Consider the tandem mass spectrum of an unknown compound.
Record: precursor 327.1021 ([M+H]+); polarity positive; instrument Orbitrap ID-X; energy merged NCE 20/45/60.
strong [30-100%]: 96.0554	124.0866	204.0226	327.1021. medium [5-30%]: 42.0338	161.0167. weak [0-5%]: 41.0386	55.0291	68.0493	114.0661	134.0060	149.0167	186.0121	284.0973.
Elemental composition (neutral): C15H14N6OS. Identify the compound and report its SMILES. CCn1nc(C)c(Cn2cnc3c(sc4ncccc43)c2=O)n1.
